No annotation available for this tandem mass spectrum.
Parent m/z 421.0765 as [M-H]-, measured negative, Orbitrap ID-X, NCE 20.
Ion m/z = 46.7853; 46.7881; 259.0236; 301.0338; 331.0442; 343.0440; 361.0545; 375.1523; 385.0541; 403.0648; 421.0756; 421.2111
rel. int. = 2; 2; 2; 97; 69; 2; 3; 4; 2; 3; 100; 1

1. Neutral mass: 422.0849
2. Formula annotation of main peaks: 403.0648 C19H15O10-; 361.0545 C17H13O9-; 331.0442 C16H11O8-; 301.0338 C15H9O7-
3. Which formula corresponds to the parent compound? C19H18O11
4. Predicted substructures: phenol, alcohol, benzene ring
5. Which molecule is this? Isomangiferin
6. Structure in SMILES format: O=c1c2cc(O)c(O)cc2oc2c(C3OC(CO)C(O)C(O)C3O)c(O)cc(O)c12
